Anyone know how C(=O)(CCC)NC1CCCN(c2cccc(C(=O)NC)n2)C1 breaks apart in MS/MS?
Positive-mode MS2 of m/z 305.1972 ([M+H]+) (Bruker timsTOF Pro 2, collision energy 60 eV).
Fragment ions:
m/z 78.034 | abundance 12 | id C5H4N+
m/z 84.081 | abundance 100 | id C5H10N+
m/z 104.050 | abundance 12 | id C7H6N+
m/z 105.045 | abundance 42 | id C6H5N2+
m/z 106.066 | abundance 14 | id C7H8N+
m/z 112.076 | abundance 57 | id C6H10NO+
m/z 117.058 | abundance 24 | id C8H7N+
m/z 131.061 | abundance 34 | id C8H7N2+
m/z 132.081 | abundance 11 | id C9H10N+
m/z 146.072 | abundance 10 | id C8H8N3+
m/z 154.123 | abundance 25 | id C9H16NO+
m/z 159.092 | abundance 37 | id C10H11N2+
CCS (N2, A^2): 173.6
